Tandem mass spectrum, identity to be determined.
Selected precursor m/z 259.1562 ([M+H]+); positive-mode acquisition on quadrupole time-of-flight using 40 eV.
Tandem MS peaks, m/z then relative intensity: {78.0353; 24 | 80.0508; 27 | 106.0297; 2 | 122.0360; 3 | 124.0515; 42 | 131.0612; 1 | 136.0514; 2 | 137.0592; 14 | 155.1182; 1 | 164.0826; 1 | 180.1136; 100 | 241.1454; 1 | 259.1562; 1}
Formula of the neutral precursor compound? C14H18N4O. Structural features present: amide; pyridine; pyrazole. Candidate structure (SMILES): c1cccnc1C(=O)Nc1cc(CC(C)C)nn1C.
